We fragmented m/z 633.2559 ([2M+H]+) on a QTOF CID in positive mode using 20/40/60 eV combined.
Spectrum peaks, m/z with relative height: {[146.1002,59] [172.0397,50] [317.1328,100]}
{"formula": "C17H20N2O2S", "precursor_ion": "C34H41N4O4S2+", "fragments": "172.0397 C10H6NO2+, 146.1002 C7H16NS+", "name": "3-[2-(propan-2-yl)thiomorpholine-4-carbonyl]-1,4-dihydroquinolin-4-one", "smiles": "CC(C)C1CN(C(=O)c2c[nH]c3ccccc3c2=O)CCS1"}
